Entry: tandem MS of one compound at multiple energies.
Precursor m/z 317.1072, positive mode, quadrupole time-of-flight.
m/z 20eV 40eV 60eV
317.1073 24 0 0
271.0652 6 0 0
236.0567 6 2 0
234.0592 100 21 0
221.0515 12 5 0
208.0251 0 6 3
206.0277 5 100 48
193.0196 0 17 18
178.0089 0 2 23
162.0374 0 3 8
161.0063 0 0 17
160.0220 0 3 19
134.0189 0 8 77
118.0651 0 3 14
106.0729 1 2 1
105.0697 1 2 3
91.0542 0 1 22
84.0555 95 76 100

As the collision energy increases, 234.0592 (C12H12NO2S+) gives way to 84.0555 (C3H6N3+) as the dominant ion.
Question: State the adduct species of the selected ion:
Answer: [M+H]+
Question: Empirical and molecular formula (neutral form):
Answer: C15H16N4O2S
Question: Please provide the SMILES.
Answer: CCOC(=O)c1cc2cc(NCc3ncnn3C)ccc2s1
Question: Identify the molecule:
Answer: ethyl 5-{[(1-methyl-1H-1,2,4-triazol-5-yl)methyl]amino}-1-benzothiophene-2-carboxylate
